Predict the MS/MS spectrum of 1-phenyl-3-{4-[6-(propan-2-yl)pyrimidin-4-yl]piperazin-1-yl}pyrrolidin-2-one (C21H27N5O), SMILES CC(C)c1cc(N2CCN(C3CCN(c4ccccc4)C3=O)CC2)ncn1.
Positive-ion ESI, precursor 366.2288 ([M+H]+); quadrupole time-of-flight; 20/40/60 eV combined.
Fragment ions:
# +++ [>30%]
366.2299 [C21H28N5O+] 164.1192 [C9H14N3+]
# ++ [5-30%]
233.1771 [C13H21N4+] 190.1351 [C11H16N3+] 149.0956 148.0880 [C8H10N3+] 106.0659 [C7H8N+]
# + [<5%]
203.1208 [C12H15N2O+] 175.1111 150.1030 [C8H12N3+] 122.0844 [C7H10N2+]
Ion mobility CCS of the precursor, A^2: 192.3
